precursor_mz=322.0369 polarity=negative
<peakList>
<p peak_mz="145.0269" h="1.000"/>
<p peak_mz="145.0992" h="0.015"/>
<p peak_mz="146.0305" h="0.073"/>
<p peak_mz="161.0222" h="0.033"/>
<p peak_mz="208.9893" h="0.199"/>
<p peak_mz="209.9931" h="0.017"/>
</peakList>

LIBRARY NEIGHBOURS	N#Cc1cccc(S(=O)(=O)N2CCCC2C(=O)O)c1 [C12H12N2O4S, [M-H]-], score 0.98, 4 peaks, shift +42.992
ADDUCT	[M-H]-
FORMULA	C12H12F3NO4S
PRECURSOR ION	C12H11F3NO4S-
SMILES	O=C(O)C1CCCN1S(=O)(=O)c1cccc(C(F)(F)F)c1
INSTRUMENT	Bruker timsTOF Pro 2
COLLISION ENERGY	40 eV
CCS	164.7
